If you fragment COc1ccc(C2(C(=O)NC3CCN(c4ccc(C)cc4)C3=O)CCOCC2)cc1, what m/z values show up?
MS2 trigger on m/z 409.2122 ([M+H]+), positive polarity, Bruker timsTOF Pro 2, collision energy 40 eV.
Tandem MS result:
intense, above 30% of base peak: 121.0659 [C8H9O+] 133.0656 [C9H9O+] 135.0814 [C9H11O+] 147.0813 [C10H11O+] 161.0971 [C11H13O+] 163.0762 [C10H11O2+] 191.1083 [C12H15O2+]
moderate, 5-30%: 120.0813 [C8H10N+] 158.0739 [C11H10O+] 173.0968 [C12H13O+]
faint, below 5%: 91.0555 [C7H7+] 163.1125 [C11H15O+]
